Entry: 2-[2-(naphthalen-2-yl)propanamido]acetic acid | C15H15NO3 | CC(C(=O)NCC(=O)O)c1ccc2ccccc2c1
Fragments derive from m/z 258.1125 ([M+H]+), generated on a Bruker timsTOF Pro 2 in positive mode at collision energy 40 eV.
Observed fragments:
127.055 305; 153.069 439; 155.085 1000
